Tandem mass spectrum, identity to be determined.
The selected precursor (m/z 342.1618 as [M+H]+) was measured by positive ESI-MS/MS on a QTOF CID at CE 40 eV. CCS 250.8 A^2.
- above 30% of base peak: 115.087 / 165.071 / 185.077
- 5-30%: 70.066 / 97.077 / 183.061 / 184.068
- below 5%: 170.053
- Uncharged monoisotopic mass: 341.1540
- Ion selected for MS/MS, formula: C19H21FN3O2+
- Main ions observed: 185.077 C13H10F+, 184.068 C13H9F+, 183.061 C13H8F+, 115.087 C5H11N2O+, 97.077 C5H9N2+, 70.066 C4H8N+
- m/z 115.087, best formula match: C5H11N2O+
- Loss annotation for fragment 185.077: C6H11N3O2
- Write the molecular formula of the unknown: C19H20FN3O2
- Number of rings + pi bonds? 11
- Notes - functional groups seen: lactam; urea; benzene ring; aryl fluoride
- SMILES: N(C(=O)NC1CCCNC1=O)C(c1ccccc1)c1cccc(F)c1
- Identify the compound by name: 1-[(3-fluorophenyl)(phenyl)methyl]-3-(2-oxopiperidin-3-yl)urea
